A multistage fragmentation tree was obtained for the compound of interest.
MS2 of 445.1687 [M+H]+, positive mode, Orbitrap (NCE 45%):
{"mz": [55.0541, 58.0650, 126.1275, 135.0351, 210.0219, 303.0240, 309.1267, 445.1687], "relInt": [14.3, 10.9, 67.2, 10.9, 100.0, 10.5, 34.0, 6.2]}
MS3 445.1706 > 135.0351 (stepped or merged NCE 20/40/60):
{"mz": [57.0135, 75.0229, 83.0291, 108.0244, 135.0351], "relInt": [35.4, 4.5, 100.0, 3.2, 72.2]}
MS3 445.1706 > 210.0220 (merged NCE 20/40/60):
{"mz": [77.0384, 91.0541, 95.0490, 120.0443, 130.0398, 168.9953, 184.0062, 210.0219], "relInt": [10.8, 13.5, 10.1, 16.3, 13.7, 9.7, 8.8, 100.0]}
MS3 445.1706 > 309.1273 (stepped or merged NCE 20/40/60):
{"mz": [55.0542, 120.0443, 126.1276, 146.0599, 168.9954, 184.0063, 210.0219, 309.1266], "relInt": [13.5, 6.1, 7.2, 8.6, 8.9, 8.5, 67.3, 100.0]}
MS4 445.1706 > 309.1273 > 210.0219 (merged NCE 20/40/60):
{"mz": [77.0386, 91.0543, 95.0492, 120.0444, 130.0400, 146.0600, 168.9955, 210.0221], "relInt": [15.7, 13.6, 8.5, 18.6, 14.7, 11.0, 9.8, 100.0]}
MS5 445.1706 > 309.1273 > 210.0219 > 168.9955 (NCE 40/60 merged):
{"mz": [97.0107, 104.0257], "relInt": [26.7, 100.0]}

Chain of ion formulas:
C22H26FN4O3S+ -(C15H22N2O3S)-> C7H4FN2+
Assigned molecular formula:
C22H25FN4O3S
Proposed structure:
c1cc(F)ccc1-c1noc(-c2ccccc2S(=O)(=O)NCCN2CCCCC2C)n1
Can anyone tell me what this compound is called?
2-[3-(4-FLUOROPHENYL)-1,2,4-OXADIAZOL-5-YL]-N-[2-(2-METHYLPIPERIDIN-1-YL)ETHYL]BENZENE-1-SULFONAMIDE
